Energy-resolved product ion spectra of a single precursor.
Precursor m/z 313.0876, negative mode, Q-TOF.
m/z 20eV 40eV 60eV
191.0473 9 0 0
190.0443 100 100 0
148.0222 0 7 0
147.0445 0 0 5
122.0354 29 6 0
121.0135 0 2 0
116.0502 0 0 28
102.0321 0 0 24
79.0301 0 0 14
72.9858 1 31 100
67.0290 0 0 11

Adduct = [M-H]-
Fragments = 190.0443 C9H8N3S-, 122.0354 C5H4N3O-, 79.0301 C4H3N2-, 67.0290 C3H3N2-
Formula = C14H14N6OS
Smiles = O=C(NCc1cc[nH]n1)Nc1nnc(Cc2ccccc2)s1
